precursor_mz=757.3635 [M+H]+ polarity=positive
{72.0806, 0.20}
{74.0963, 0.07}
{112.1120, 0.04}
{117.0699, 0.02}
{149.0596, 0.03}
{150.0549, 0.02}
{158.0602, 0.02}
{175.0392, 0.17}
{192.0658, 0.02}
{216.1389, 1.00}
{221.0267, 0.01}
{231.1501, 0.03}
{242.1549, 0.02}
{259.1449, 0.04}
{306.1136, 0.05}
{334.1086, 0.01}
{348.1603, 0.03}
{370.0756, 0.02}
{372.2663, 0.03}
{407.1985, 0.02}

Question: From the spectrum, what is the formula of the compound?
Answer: C42H52N4O7S
Question: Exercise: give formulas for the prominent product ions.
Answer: 216.1389 C14H18NO+; 175.0392 C10H7O3+; 72.0806 C4H10N+
Question: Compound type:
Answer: Organic acids and derivatives > Peptidomimetics > Hybrid peptides
Question: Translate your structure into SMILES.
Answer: COc1ccc2cc(S(=O)(=O)NC(CC(=O)NC(Cc3ccc(CN4C(C)CCCC4C)cc3)C(=O)N(C)C(C)C)c3ccc4c(c3)OCO4)ccc2c1
Question: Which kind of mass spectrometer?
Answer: Orbitrap ID-X
Question: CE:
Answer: NCE 30%
